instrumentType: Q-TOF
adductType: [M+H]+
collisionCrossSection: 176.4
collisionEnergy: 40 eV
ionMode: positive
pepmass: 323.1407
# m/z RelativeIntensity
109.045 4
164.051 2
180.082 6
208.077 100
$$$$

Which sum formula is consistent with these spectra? C16H19FN2O4
Any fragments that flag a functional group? 109.045 = fluorobenzyl
Sum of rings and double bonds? 8
Identify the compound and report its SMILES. O=C(O)C1CCCN1C(=O)c1ccc(N2CCOCC2)c(F)c1
